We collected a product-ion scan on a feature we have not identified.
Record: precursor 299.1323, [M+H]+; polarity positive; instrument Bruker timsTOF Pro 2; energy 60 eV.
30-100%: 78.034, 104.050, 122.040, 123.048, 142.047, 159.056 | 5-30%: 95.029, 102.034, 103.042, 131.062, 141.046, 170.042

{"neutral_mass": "298.1241", "precursor_ion": "C13H17F2N4O2+", "fragments": "142.047 C7H6F2N+, 122.040 C7H5FN+, 104.050 C7H6N+", "formula": "C13H16F2N4O2", "rdbe": "7", "groups": "amide, urea, pyridine", "name": "1-{1-[6-(1,1-difluoroethyl)pyridine-3-carbonyl]azetidin-3-yl}-3-methylurea", "smiles": "c1nc(C(C)(F)F)ccc1C(=O)N1CC(NC(=O)NC)C1"}
